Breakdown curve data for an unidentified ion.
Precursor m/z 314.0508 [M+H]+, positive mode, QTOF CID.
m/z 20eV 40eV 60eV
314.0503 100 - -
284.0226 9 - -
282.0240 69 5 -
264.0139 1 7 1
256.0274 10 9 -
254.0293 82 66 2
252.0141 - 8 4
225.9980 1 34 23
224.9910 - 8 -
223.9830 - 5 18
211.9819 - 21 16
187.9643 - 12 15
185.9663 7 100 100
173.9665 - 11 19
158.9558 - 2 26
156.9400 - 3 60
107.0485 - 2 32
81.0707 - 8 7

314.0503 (C12H17BrN3O2+) rules the low-energy spectrum, and 185.9663 (C5H5BrN3+) rules the high-energy one.
Q: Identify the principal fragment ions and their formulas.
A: 282.0240 C11H13BrN3O+, 254.0293 C10H13BrN3+, 225.9980 C8H9BrN3+, 223.9830 C8H7BrN3+, 211.9819 C7H7BrN3+, 185.9663 C5H5BrN3+, 173.9665 C4H5BrN3+, 158.9558 C4H4BrN2+
Q: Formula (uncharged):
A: C12H16BrN3O2
Q: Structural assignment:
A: COC(=O)C1CCN(c2ncc(Br)cn2)CC1C
